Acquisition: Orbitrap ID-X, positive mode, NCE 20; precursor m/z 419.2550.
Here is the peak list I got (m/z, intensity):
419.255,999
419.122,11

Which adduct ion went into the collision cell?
[M+H]+
Exact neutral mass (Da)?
418.2481
Anyone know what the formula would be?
C24H30N6O
